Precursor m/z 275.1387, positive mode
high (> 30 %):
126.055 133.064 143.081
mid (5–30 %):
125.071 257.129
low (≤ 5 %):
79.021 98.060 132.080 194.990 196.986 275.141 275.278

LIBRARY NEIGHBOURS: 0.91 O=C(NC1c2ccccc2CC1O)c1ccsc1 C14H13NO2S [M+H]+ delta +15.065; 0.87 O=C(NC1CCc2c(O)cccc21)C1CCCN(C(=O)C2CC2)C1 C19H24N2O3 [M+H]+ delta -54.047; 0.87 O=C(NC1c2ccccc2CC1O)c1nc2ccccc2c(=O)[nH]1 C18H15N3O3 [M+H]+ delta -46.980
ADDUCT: [M+H]+
FORMULA: C15H18N2O3
SMILES: O=C1CC(C(=O)NC2c3ccccc3CC2O)CCN1
INSTRUMENT: Orbitrap ID-X
COLLISION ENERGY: 20% (normalized)
